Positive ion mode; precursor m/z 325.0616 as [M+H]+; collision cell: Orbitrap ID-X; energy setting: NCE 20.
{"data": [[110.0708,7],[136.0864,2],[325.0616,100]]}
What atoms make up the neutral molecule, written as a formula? C14H14Cl2N4O. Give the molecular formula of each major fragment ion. 110.0708 C5H8N3+. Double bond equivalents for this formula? 9. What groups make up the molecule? amide; benzene ring; imidazole; aryl chloride. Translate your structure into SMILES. c1cn2c(n1)N(C(C)C(=O)Nc1cc(Cl)ccc1Cl)CC2.
